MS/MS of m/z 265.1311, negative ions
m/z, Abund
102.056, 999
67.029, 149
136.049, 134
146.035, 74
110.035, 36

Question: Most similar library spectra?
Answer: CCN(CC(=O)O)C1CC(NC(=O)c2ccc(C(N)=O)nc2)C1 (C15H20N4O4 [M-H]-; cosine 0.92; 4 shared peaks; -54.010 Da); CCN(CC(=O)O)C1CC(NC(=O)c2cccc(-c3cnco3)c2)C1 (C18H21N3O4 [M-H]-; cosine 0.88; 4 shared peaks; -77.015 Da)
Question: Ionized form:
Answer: [M-H]-
Question: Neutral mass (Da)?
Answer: 266.1379
Question: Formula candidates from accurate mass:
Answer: C12H18N4O3 (+1.8 ppm), C10H20F2N4S (+2.6 ppm), C11H22O7 (+6.9 ppm), C12H18F4N2 (-8.4 ppm); 11 CHNOPSFCl formulas within 10 ppm
Question: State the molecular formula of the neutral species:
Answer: C12H18N4O3
Question: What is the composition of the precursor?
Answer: C12H17N4O3-
Question: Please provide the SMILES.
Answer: CCN(CC(=O)O)C1CC(NC(=O)c2ccn[nH]2)C1
Question: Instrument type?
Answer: Bruker timsTOF Pro 2
Question: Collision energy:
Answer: 60 eV
Question: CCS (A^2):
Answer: 159.3
